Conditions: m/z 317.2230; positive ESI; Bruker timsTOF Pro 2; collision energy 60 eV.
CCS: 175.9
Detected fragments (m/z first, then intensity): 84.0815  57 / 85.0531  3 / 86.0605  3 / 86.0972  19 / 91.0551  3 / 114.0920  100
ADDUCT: [M+H]+
FORMULA: C19H28N2O2
SMILES: C1OCCN(CC)C1C(=O)NCC1(Cc2ccccc2)CCC1
